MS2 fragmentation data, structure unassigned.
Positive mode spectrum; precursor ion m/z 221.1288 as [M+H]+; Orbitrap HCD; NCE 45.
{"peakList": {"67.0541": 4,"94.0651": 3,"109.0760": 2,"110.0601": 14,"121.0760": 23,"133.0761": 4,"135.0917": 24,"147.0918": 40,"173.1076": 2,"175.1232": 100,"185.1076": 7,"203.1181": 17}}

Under [M+H]+, neutral M equals 221.1288 - 1.0073 = 220.1215 Da.
Exam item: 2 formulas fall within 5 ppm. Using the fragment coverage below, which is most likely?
C12H16N2O2 +1.6 ppm, 97%
C9H17FN2O3 -3.6 ppm, 2%
Note: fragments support C12H16N2O2 best. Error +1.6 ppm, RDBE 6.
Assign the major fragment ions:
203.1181 C12H15N2O+, loss of water (H2O)
175.1232 C11H15N2+, loss of formic acid (or H2O + CO) (CH2O2)
147.0918 C9H11N2+, loss of C3H6O2
135.0917 C8H11N2+, loss of C4H6O2
121.0760 C7H9N2+, loss of C5H8O2
Fragments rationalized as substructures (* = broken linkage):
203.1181 *C(=O)C1CCCN(c2ccc(C)cn2)C1
175.1232 *C1CCCN(c2ccc(C)cn2)C1
Our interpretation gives 1-(5-METHYLPYRIDIN-2-YL)PIPERIDINE-3-CARBOXYLIC ACID (C12H16N2O2): C1CC(C(=O)O)CN(c2ccc(C)cn2)C1
